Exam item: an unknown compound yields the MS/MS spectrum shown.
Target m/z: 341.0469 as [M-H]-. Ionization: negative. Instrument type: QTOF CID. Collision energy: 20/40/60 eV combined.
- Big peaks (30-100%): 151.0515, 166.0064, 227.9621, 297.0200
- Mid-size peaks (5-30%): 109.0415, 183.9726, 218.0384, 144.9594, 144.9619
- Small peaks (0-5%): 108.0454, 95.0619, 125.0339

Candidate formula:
C15H16Cl2N2O3
Key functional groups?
amide, alcohol, benzene ring, aryl chloride, alkyne
What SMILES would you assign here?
C#CC(C)NC(=O)C(NC(=O)c1cc(Cl)ccc1Cl)C(C)O
